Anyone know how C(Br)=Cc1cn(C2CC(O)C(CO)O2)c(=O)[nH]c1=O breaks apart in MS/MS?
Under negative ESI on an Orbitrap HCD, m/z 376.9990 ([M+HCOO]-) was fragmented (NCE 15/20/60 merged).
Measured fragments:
"Peak m/z","I(rel)","Ion"
"41.998","7","CNO-"
"44.998","3",""
"78.918","100",""
"330.992","74","C11H12BrN2O5-"
